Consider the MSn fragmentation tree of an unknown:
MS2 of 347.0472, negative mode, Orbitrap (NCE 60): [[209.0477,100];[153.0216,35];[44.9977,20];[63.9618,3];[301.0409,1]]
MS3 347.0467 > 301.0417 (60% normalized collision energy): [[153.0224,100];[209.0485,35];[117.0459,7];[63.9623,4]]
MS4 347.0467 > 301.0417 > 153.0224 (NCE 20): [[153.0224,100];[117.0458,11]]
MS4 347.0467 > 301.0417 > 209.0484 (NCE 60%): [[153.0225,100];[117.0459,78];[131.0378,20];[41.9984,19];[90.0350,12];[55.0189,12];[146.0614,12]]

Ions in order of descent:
C13H16ClN2O5S- -(CH2O2)-> C12H14ClN2O3S- -(C5H8O3S)-> C7H6ClN2-
C13H16ClN2O5S- -(CH2O2)-> C12H14ClN2O3S- -(C2H4O2S)-> C10H10ClN2O-
1. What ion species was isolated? [M+HCOO]-
2. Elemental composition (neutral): C12H15ClN2O3S
3. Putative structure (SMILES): CCC(=O)Nc1ccc(Cl)c(N2CCCS2(=O)=O)c1
